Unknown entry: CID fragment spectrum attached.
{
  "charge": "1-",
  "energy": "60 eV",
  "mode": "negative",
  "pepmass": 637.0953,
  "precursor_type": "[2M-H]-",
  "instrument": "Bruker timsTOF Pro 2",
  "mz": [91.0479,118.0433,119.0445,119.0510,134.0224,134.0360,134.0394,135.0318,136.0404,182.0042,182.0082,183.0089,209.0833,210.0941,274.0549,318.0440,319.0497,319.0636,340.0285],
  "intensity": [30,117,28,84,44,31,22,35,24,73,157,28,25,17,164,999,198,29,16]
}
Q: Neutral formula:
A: C15H13NO5S
Q: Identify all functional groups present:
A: carboxylic acid; aniline nitrogen; sulfonamide; benzene ring
Q: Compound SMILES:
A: O=C(O)c1cccc(NS(=O)(=O)c2ccc3c(c2)CCO3)c1
Q: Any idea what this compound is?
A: 3-(2,3-dihydro-1-benzofuran-5-sulfonamido)benzoic acid
